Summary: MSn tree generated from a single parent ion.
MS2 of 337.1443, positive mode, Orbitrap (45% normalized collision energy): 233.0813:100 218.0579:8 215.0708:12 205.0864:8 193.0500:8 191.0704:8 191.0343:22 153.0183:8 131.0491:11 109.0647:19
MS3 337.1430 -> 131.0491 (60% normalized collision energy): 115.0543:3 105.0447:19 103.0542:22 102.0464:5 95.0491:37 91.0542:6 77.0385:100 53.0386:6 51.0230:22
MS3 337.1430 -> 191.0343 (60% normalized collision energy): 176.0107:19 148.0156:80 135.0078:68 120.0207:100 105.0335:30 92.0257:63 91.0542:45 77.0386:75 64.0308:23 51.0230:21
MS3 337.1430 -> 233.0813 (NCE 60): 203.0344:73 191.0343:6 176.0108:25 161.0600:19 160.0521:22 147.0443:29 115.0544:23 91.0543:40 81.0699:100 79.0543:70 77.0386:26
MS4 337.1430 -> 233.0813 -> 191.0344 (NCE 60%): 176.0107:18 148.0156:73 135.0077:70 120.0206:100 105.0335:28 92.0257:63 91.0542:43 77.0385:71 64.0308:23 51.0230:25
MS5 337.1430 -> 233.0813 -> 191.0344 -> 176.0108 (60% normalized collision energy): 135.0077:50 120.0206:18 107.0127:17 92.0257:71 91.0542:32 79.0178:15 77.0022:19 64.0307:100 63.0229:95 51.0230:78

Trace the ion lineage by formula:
C21H21O4+ -(C12H14O3)-> C9H7O+
C21H21O4+ -(C11H14)-> C10H7O4+
C21H21O4+ -(C8H8)-> C13H13O4+ -(C3H6)-> C10H7O4+ -(CH3)-> C9H4O4+
Adduct	[M+H]+
Formula	C21H20O4
Smiles	COc1cc2c(c3c1C(=O)CC(c1ccccc1)O3)C1C(O2)C1(C)C
